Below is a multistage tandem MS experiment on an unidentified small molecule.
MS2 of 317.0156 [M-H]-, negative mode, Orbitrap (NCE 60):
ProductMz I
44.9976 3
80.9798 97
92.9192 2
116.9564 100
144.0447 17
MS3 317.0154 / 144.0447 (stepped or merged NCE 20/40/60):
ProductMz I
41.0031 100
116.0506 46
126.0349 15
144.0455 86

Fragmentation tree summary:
C15H10ClN2O2S-, minus C6H4ClNOS gives C9H6NO-
- What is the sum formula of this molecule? C15H11ClN2O2S
- Write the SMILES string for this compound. O=C(NCc1ccnc(-c2ccco2)c1)c1ccc(Cl)s1
